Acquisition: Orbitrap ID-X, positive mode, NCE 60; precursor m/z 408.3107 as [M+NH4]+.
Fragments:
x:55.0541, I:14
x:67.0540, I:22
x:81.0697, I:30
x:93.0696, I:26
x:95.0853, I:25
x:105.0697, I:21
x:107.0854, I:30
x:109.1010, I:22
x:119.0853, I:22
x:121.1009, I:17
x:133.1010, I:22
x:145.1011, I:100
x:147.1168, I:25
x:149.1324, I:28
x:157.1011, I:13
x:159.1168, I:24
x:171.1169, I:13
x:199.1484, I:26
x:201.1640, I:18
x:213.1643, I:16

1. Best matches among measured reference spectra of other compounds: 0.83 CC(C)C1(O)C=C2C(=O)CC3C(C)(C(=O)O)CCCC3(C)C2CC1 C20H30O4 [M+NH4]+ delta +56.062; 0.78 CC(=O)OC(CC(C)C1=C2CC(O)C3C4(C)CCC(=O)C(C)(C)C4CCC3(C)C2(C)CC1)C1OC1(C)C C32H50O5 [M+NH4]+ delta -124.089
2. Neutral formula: C24H38O4
3. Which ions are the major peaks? 199.1484 C15H19+, 149.1324 C11H17+, 147.1168 C11H15+, 145.1011 C11H13+, 107.0854 C8H11+, 95.0853 C7H11+, 93.0696 C7H9+, 81.0697 C6H9+
4. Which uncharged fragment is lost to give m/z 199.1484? C9H23NO4
5. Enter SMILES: CC(CCC(=O)O)C1CCC2C3CCC4CC(O)CCC4(C)C3CC(=O)C12C
6. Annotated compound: 12-Ketolithocholic acid
